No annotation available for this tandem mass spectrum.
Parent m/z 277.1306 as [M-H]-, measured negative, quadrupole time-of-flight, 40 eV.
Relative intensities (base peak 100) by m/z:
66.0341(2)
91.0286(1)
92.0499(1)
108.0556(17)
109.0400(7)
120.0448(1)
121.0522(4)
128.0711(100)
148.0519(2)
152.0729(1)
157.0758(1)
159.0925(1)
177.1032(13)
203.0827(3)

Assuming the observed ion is [M-H]-, M is 277.1306 + 1.0073 = 278.1379 Da.
Searched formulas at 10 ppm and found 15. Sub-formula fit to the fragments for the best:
C13H18N4O3 -0.1 ppm, 100%
C8H19ClN8O +3.0 ppm, 93%
C11H23N2O4P -6.0 ppm, 87%
C11H17F3N4O +8.7 ppm, 95%
C9H14N10O +9.6 ppm, 98%
Since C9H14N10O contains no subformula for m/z 152.0729, and C13H18N4O3 yields C8H10NO2-, the latter is preferred.
The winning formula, C13H18N4O3, shows a -0.1 ppm deviation and RDBE 7.
Fragment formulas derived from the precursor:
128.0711 C6H10NO2-, loss of C7H7N3O
121.0522 C5H5N4-, loss of C8H12O3
108.0556 C5H6N3-, loss of C8H11NO3
This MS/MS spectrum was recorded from O=C(O)C1CCCCN1C(=O)Cn1cc(C2CC2)nn1, which has the formula C13H18N4O3.
